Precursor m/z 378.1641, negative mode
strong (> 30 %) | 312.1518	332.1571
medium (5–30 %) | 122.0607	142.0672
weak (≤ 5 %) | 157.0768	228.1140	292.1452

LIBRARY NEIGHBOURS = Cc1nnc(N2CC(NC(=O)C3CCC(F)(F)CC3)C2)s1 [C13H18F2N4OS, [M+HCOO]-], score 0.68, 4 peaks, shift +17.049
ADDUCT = [M+HCOO]-
NEUTRAL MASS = 333.1653
CANDIDATE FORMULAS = C13H27N5OS2 (+0.6 ppm), C18H21F2N3O (+1.9 ppm), C10H25F2N5O3S (+3.8 ppm), C11H18F3N9 (+6.5 ppm), C11H26F2N3O4P (+9.0 ppm); 33 CHNOPSFCl formulas within 10 ppm
FORMULA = C18H21F2N3O
PRECURSOR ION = C19H22F2N3O3-
FRAGMENTS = 332.1571 C18H20F2N3O-; 312.1518 C18H19FN3O-; 142.0672 C7H9FNO-; 122.0607 C7H8NO-
GROUPS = amide, benzene ring, pyrazole
SMILES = Cc1cc(-n2cccn2)ccc1CNC(=O)CC1CCC(F)(F)C1
NAME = 2-(3,3-difluorocyclopentyl)-N-{[2-methyl-4-(1H-pyrazol-1-yl)phenyl]methyl}acetamide
INSTRUMENT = Bruker timsTOF Pro 2
COLLISION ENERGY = 20/40/60 eV combined
CCS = 193.1
